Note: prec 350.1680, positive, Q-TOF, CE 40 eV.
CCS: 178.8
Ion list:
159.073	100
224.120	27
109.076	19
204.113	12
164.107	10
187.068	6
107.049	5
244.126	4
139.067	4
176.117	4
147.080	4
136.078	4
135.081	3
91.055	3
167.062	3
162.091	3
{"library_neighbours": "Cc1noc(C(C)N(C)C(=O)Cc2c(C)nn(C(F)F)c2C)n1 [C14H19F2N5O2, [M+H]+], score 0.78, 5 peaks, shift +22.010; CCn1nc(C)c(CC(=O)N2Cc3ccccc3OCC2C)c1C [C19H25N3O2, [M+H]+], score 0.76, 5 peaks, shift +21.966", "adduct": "[M+H]+", "candidate_formulas": "C19H25FNO2P (+0.1 ppm), C20H25ClFNO (-0.4 ppm), C18H21F2N3O2 (+1.5 ppm), C16H20F5N3 (+8.5 ppm); 53 CHNOPSFCl formulas within 10 ppm", "formula": "C18H21F2N3O2", "fragments": "224.120 C11H15FN3O+, 204.113 C11H14N3O+, 164.107 C10H14NO+, 159.073 C7H9F2N2+, 109.076 C6H9N2+", "smiles": "c12ccccc1CN(C(=O)Cc1c(C)nn(C(F)F)c1C)C(C)CO2"}
